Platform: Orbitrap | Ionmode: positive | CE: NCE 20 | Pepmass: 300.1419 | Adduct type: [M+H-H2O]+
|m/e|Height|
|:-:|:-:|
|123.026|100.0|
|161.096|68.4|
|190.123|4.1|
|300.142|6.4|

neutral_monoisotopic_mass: 317.1449. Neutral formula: C18H23NO2S. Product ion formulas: 190.123 C12H16NO+; 161.096 C11H13O+; 123.026 C7H7S+. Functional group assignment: amide; alcohol; benzene ring; thiophene. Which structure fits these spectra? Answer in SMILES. C(C)(C)(C)c1ccc(C(=O)NCCC(O)c2cccs2)cc1.
